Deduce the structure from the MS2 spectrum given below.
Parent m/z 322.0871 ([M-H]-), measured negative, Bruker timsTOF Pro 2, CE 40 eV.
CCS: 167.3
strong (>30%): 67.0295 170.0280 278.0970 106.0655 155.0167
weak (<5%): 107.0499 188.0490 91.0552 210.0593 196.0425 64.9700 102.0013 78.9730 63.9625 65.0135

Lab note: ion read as [M-H]-, so M = 322.0871 + 1.0073 = 323.0944 Da.
Formula: C14H17N3O4S, +1.2 ppm, RDBE 8 (one of 63 candidates at 10 ppm).
Interpreting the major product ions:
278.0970 C13H16N3O2S-, loss of carbon dioxide (CO2)
210.0593 C10H12NO2S-, loss of C4H4N2O2
196.0425 C9H10NO2S-, loss of C5H6N2O2
188.0490 C6H10N3O2S-, loss of C8H6O2
170.0280 C7H8NO2S-, loss of C7H8N2O2
155.0167 C7H7O2S-, loss of C7H9N3O2
107.0499 C7H7O-, loss of C7H9N3O3S
91.0552 C7H7-, loss of C7H9N3O4S
67.0295 C3H3N2-, loss of C11H13NO4S
Assign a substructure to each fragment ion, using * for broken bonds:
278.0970 *c1c(C)cccc1S(=O)(=O)NCCCn1cccn1
210.0593 *CCCNS(=O)(=O)c1cccc(C)c1*
196.0425 *CCNS(=O)(=O)c1cccc(C)c1*
188.0490 *S(=O)(=O)NCCCn1cccn1
Answer: C14H17N3O4S, Cc1cccc(S(=O)(=O)NCCCn2cccn2)c1C(=O)O
